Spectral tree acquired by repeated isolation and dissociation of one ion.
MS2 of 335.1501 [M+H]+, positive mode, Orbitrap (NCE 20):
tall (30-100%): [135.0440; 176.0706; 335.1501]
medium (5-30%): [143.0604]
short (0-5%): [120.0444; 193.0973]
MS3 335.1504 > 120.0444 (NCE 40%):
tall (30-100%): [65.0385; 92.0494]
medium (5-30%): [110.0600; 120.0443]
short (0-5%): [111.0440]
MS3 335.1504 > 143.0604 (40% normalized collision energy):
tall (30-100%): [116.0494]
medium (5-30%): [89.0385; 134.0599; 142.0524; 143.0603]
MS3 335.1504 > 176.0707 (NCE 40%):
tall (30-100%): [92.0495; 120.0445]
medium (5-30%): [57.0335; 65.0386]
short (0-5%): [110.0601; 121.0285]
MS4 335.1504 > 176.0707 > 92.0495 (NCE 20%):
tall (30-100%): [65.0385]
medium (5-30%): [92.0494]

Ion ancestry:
C19H19N4O2+ -(C12H13N3O)-> C7H6NO+
C19H19N4O2+ -(C10H12N2O2)-> C9H7N2+
C19H19N4O2+ -(C9H9N3)-> C10H10NO2+ -(C4H4O2)-> C6H6N+
Q: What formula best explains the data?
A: C19H18N4O2
Q: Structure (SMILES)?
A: N(=Cc1c[nH]c2ccccc12)NC(=O)c1ccc(NC(=O)CC)cc1
